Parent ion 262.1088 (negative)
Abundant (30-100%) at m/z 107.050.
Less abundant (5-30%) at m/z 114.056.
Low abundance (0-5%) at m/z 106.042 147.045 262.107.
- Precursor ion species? [M-H]-
- Molecular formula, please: C14H17NO4
- Major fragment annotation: 147.045 C9H7O2-, 114.056 C5H8NO2-, 107.050 C7H7O-, 106.042 C7H6O-
- Loss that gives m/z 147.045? C5H9NO2
- Molecular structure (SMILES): Cc1ccccc1OCC(=O)N1CCCC1C(=O)O
- Instrument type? Bruker timsTOF Pro 2
- Which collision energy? stepped 20/40/60 eV
- Collision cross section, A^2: 235.4
